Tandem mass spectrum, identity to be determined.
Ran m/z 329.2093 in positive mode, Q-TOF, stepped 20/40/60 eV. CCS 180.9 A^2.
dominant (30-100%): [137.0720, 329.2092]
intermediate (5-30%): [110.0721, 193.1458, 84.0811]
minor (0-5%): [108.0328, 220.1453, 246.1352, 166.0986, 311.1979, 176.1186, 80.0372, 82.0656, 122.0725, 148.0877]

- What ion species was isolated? [M+H]+
- Deduce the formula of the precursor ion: C17H25N6O+
- Fragment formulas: 220.1453 C12H18N3O+, 193.1458 C10H17N4+, 137.0720 C7H9N2O+, 110.0721 C5H8N3+, 84.0811 C5H10N+
- State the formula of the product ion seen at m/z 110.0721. C5H8N3+
- Signature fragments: 84.0811 = tetrahydropyridinium (piperidine type)
- Anyone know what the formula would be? C17H24N6O
- Substructures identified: amide, piperidine, pyrazole
- Structure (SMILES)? CCCc1cc(C(=O)N2CCC(Nc3ccc(C)nn3)CC2)[nH]n1
